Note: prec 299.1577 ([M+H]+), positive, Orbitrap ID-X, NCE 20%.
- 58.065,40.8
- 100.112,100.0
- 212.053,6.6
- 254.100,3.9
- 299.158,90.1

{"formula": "C18H22N2S", "precursor_ion": "C18H23N2S+", "fragments": "212.053 C13H10NS+, 100.112 C6H14N+, 58.065 C3H8N+", "diagnostic_ions": "58.065 = dimethyliminium", "class": "Benzothiazines / Phenothiazines", "smiles": "c12ccccc1N(CC(C)CN(C)C)c1ccccc1S2", "name": "trimeprazine"}
